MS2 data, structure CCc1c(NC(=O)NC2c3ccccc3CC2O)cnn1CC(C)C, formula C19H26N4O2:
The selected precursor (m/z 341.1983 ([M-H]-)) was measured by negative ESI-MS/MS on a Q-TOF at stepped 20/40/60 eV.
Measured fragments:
<peaks>
130.0665 <999>
148.0766 <560>
174.0557 <434>
323.1883 <424>
146.0610 <128>
156.0450 <70>
341.1970 <48>
128.0511 <34>
116.0505 <21>
</peaks>
